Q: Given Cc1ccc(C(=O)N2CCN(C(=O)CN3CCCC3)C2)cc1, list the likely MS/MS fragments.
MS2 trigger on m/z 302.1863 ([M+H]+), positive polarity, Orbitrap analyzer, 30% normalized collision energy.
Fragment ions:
Large: m/z 84.0807,119.0491
Medium: m/z 166.1340
Small: m/z 110.0600,302.1862
